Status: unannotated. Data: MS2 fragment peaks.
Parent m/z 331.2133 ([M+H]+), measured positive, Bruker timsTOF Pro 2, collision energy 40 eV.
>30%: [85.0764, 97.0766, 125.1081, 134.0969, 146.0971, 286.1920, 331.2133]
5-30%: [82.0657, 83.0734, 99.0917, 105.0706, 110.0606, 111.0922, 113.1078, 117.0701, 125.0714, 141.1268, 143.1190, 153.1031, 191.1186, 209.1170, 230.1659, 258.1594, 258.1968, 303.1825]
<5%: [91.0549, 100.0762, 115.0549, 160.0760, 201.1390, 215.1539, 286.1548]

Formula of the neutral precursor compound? C18H26N4O2
Tentative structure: CC(c1ccccc1)C(NC(=O)C1CN2CCCN1CC2)C(N)=O
Q: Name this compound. 2-({1,5-diazabicyclo[3.2.2]nonan-6-yl}formamido)-3-phenylbutanamide
